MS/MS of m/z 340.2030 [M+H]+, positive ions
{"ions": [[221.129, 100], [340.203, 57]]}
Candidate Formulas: C15H28F3N3S (+0.4 ppm), C11H27FN7O2P (+2.8 ppm), C20H25N3O2 (+3.1 ppm), C17H29ClF3N (+4.9 ppm), C15H23F2N7 (-7.6 ppm); 27 CHNOPSFCl formulas within 10 ppm
Formula: C20H25N3O2
Smiles: Cc1noc(C)c1CC(=O)N1CCCC1CN1CCc2ccccc21
Instrument: Bruker timsTOF Pro 2
Collision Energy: 20 eV
Ccs: 181.8
